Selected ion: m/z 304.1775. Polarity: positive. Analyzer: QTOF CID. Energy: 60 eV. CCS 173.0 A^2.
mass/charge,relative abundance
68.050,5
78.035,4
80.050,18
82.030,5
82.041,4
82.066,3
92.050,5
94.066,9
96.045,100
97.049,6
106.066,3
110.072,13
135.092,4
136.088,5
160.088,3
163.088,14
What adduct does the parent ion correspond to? [M+H]+
Mass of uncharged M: 303.1695
Formula: C15H21N5O2
Fragment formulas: 163.088 C9H11N2O+; 96.045 C5H6NO+; 80.050 C5H6N+
Structure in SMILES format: COC1CC(c2nc(C3CC3)n[nH]2)N(Cc2cc(C)no2)C1
